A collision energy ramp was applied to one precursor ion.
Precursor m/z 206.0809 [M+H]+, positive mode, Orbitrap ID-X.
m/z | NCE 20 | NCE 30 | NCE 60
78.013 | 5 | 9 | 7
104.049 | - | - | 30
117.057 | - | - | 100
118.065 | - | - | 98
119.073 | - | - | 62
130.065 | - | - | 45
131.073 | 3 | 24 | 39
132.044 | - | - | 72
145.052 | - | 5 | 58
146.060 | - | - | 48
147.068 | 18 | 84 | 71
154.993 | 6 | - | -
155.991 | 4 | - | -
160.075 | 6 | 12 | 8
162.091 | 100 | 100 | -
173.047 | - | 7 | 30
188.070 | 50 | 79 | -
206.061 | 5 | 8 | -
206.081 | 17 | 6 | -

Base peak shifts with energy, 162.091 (C10H12NO+) first, then 117.057 (C8H7N+) at the top of the ramp.
fragments	188.070 C11H10NO2+, 173.047 C10H7NO2+, 162.091 C10H12NO+, 160.075 C10H10NO+, 147.068 C9H9NO+, 146.060 C9H8NO+, 145.052 C9H7NO+, 132.044 C8H6NO+
formula	C11H11NO3
smiles	c1cc2[nH]c(C)c(C(=O)O)c2cc1OC
